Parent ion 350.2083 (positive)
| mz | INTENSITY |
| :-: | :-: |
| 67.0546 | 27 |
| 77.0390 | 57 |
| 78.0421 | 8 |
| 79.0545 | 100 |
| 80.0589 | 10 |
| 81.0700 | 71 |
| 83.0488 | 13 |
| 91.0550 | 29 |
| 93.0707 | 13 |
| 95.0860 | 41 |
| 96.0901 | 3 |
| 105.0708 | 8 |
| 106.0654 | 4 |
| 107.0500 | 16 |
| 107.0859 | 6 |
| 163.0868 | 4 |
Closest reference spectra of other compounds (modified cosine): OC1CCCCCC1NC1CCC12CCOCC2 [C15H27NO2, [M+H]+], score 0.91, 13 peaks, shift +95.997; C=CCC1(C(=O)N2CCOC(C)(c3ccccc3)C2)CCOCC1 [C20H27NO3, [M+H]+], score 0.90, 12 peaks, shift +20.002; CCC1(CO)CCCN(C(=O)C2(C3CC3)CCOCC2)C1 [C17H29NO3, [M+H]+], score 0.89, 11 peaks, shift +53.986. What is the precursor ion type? [M+H]+. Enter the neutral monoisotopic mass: 349.2002. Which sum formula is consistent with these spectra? C18H27N3O4. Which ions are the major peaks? 81.0700 C6H9+; 79.0545 C6H7+; 77.0390 C6H5+. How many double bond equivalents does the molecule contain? 7. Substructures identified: amide; alcohol. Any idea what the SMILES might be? C1C(c2nc(C)no2)CC(O)C1CNC(=O)C1(C2CC2)CCOCC1. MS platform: Bruker timsTOF Pro 2. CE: 60 eV. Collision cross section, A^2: 187.3.
